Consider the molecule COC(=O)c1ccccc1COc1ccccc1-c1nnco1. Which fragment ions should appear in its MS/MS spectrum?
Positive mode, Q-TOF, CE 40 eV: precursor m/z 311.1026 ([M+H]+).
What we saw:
Dominant (> 30 %): m/z 91.0544 [C7H7+] 119.0494 [C8H7O+] 149.0602 [C9H9O2+]
Intermediate (5–30 %): m/z 237.0548
Minor (≤ 5 %): m/z 121.0287 [C7H5O2+] 132.0446 181.0649 [C13H9O+] 209.0605 [C14H9O2+]
CCS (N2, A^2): 164.4
